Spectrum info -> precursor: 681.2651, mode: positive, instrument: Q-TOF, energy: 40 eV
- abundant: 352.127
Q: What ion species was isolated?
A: [2M+Na]+
Q: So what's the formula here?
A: C17H19N3O4
Q: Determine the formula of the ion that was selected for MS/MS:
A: C34H38N6NaO8+
